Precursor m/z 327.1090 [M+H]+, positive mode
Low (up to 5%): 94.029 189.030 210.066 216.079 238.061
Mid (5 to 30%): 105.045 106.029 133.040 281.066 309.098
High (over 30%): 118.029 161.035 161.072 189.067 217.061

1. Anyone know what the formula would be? C16H14N4O4
2. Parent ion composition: C16H15N4O4+
3. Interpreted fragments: 309.098 C16H13N4O3+; 281.066 C14H9N4O3+; 217.061 C11H9N2O3+; 189.067 C10H9N2O2+; 161.072 C9H9N2O+; 161.035 C8H5N2O2+; 133.040 C7H5N2O+; 105.045 C6H5N2+
4. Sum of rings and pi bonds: 12
5. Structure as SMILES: CCn1c(=O)[nH]c2cc(C(=O)Nc3cccnc3O)ccc2c1=O
6. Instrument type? Bruker timsTOF Pro 2
7. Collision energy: 40 eV
8. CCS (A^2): 182.1
